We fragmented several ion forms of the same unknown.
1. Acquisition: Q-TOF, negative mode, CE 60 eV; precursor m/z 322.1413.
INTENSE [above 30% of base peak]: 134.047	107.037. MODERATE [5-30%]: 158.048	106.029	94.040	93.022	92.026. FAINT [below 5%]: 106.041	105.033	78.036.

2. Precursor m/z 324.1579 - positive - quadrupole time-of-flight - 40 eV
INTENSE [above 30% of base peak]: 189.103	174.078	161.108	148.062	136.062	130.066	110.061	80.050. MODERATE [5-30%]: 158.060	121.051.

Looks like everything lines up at 323.1486 from 322.1413 as [M-H]-, 323.1506 from 324.1579 as [M+H]+ neutral.
Q: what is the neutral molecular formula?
C16H17N7O
Assigned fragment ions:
from the [M+H]+ precursor, 189.103 C11H13N2O+; 161.108 C10H13N2+; 148.062 C6H6N5+; 130.066 C9H8N+; 80.050 C5H6N+
Proposed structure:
CN1C(=O)CC(CNc2nccn3cnnc23)C1c1ccncc1
State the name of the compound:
(4S,5R)-1-methyl-5-(pyridin-4-yl)-4-[({[1,2,4]triazolo[4,3-a]pyrazin-8-yl}amino)methyl]pyrrolidin-2-one
